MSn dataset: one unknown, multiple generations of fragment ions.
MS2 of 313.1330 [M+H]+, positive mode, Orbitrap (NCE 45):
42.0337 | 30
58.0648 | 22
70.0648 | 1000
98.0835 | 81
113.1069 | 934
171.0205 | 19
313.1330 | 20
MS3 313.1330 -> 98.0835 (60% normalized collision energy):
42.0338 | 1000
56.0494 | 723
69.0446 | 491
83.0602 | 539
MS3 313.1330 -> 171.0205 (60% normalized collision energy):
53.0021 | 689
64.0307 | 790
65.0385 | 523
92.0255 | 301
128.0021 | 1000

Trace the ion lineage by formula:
C13H21N4O3S+ -(C8H11N2O3S)-> C5H10N2+
Formula: C13H20N4O3S
Smiles: CN1CCN(CC(=O)Nc2ccc(S(N)(=O)=O)cc2)CC1
